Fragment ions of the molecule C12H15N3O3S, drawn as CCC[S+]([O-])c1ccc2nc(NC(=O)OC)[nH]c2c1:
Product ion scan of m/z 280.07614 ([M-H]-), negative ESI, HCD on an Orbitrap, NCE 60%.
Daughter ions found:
204.99422 100
173.02228 92
188.99936 40
157.02740 39
145.02743 11
133.02754 10
144.01975 6
176.99942 5
149.00461 5
160.01445 4
41.99808 4
121.99388 3
203.98650 3
106.01668 3
161.00449 3
107.99067 2
